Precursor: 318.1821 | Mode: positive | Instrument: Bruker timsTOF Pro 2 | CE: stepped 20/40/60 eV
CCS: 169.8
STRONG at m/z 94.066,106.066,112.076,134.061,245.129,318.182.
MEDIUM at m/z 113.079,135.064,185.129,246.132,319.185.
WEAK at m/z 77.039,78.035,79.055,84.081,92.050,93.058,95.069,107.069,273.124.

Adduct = [M+H]+
Neutral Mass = 317.1739
Formula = C17H23N3O3
Rdbe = 8
Groups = amide, pyridine, pyrrolidine
Smiles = CN(C)C(=O)C1CC2OCCC2N1C(=O)CCc1cccnc1
